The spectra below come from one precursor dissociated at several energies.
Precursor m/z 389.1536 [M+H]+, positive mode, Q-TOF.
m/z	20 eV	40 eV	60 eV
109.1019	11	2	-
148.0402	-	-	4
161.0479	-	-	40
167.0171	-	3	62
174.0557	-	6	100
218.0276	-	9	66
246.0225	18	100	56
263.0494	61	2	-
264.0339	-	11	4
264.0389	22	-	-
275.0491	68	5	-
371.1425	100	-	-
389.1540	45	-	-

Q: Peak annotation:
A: 371.1425 C20H23N2O3S+; 275.0491 C13H11N2O3S+; 246.0225 C12H8NO3S+; 218.0276 C11H8NO2S+; 109.1019 C8H13+
Q: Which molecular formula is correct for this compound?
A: C20H24N2O4S
Q: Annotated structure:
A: CCCC1(O)CCN(C(=O)c2csc(-c3ccc4c(c3)OCCO4)n2)CC1
